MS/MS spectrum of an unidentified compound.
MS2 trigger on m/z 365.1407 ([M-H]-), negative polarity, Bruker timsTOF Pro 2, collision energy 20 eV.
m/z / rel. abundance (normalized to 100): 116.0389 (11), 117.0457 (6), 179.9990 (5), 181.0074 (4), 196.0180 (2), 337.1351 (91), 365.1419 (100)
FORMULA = C15H22N6O3S
RDBE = 8
GROUPS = tertiary amine, sulfonamide, benzene ring, morpholine
SMILES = CC1CN(CCNS(=O)(=O)c2cccc(-n3cnnn3)c2)CC(C)O1
NAME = N-[2-(2,6-dimethylmorpholin-4-yl)ethyl]-3-(1H-1,2,3,4-tetrazol-1-yl)benzene-1-sulfonamide
